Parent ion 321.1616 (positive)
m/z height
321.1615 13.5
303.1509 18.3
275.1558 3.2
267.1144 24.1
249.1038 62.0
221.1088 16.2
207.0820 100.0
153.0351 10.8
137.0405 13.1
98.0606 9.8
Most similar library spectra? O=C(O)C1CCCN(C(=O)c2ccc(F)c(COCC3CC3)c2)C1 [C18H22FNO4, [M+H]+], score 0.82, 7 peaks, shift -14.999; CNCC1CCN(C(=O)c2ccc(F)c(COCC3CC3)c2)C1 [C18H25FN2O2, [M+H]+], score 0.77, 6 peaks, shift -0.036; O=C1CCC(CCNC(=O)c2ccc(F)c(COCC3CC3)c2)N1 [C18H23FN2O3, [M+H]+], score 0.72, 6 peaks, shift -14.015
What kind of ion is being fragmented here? [M+H]+
Empirical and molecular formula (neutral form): C17H21FN2O3
Assign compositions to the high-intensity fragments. 303.1509 C17H20FN2O2+, 267.1144 C13H16FN2O3+, 249.1038 C13H14FN2O2+, 221.1088 C12H14FN2O+, 207.0820 C12H12FO2+
Name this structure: 3-[(cyclopropylmethoxy)methyl]-4-fluoro-N-(1-methyl-2-oxopyrrolidin-3-yl)benzamide
SMILES: c1cc(C(=O)NC2CCN(C)C2=O)cc(COCC2CC2)c1F
Which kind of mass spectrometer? Bruker timsTOF Pro 2
CE: 20 eV
CCS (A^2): 179.1
